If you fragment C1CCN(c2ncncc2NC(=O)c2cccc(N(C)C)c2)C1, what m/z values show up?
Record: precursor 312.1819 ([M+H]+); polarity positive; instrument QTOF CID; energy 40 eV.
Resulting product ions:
above 30% of base peak: 148.0763 120.0811
5-30%: 312.1816 241.1095 191.0935 163.0989 136.0746 135.0668 109.0636 105.0576
below 5%: 79.0545
CCS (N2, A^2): 180.3
